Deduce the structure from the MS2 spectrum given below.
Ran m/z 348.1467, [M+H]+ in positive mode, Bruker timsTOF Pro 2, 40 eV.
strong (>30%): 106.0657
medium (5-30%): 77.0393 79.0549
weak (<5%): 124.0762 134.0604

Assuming [M+H]+, what neutral mass results? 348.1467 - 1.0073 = 347.1394 Da.
Formula: C19H17N5O2, +3.5 ppm, RDBE 14 (one of 63 candidates at 10 ppm).
Working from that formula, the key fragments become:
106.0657 C7H8N+, loss of C12H10N4O2
79.0549 C6H7+, loss of C13H11N5O2
77.0393 C6H5+, loss of C13H13N5O2; phenyl
These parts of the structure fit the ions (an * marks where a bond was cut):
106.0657 *c1ncc(C)cc1C
79.0549 *c1cccc(*)c1
77.0393 *c1cccc(*)c1
All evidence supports C19H17N5O2 with the connectivity Cc1cnc(-c2nc(-c3cccc(-n4c(C)c[nH]c4=O)c3)no2)c(C)c1.
